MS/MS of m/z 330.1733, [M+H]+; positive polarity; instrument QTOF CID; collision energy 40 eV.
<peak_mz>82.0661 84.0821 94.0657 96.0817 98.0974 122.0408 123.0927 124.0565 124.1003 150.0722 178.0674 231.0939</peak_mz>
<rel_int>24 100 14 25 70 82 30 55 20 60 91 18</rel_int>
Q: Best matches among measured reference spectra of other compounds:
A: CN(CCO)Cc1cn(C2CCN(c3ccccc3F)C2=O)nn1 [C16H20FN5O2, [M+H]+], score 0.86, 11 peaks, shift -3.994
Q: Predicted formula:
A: C17H20FN5O
Q: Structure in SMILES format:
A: O=C1C(n2cc(CN3CCCC3)nn2)CCN1c1ccccc1F
Q: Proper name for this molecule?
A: 1-(2-fluorophenyl)-3-{4-[(pyrrolidin-1-yl)methyl]-1H-1,2,3-triazol-1-yl}pyrrolidin-2-one
